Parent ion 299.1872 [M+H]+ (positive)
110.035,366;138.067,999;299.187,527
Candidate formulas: C17H22N4O (+1.9 ppm), C10H19FN10 (+7.1 ppm), C11H27ClN4O3 (+9.2 ppm), C14H26N4OS (-9.4 ppm), C10H27N4O4P (+9.8 ppm); 18 CHNOPSFCl formulas within 10 ppm. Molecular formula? C17H22N4O. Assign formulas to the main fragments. 138.067 C6H8N3O+, 110.035 C4H4N3O+. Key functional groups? amide, benzene ring. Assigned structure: CCn1nc(C)c(C(=O)N2CCCCCc3ccccc32)n1. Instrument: Bruker timsTOF Pro 2. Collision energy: stepped 20/40/60 eV. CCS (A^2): 168.5.
